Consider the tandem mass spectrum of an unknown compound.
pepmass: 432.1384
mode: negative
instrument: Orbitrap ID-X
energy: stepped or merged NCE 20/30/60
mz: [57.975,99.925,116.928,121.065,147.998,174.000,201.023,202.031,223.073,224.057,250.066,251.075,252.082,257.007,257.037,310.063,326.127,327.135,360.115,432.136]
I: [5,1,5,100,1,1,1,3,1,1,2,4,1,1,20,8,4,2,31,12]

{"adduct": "[M-H]-", "neutral_mass": "433.1460", "formula": "C24H23N3O3S", "rdbe": "15", "groups": "amide; benzene ring; thiazole; pyrimidine", "smiles": "Cc1ccc(C)c(OC(C)C(=O)Nc2ccc(-c3csc4nc(C)cc(=O)n34)cc2)c1"}
